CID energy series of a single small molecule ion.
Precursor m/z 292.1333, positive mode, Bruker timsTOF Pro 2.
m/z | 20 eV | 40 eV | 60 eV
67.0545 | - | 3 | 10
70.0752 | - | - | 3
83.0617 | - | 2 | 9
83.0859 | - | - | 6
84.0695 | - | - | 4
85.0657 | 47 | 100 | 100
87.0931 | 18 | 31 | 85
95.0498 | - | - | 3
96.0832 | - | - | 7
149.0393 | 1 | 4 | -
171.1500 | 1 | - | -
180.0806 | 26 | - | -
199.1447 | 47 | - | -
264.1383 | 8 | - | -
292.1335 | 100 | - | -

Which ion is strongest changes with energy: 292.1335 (C11H22N3O4S+) at the low end, 85.0657 (C5H9O+) at the high end.
adduct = [M+H]+
fragments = 199.1447 C10H19N2O2+; 180.0806 C5H14N3O2S+; 87.0931 C4H11N2+; 85.0657 C5H9O+; 67.0545 C5H7+
formula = C11H21N3O4S
smiles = C1CCCC(C(=O)N2CCN(S(=O)(=O)NC)CC2)O1
